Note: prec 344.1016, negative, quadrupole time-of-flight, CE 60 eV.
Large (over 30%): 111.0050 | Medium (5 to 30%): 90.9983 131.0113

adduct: [M-H]-
neutral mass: 345.1089
candidate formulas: C18H14F3N3O (-0.1 ppm), C16H11N9O (+0.6 ppm), C9H17F2N5O7 (-2.1 ppm), C15H16ClN7O (-4.7 ppm); 76 CHNOPSFCl formulas within 10 ppm
formula: C18H14F3N3O
fragments: 131.0113 C6H2F3-, 111.0050 C6HF2-, 90.9983 C6F-
groups: amide, benzene ring, pyrazole, aryl fluoride
smiles: Cc1ccc(-n2nc(C)cc2NC(=O)c2c(F)cc(F)cc2F)cc1
name: 2,4,6-trifluoro-N-[3-methyl-1-(4-methylphenyl)-1H-pyrazol-5-yl]benzamide
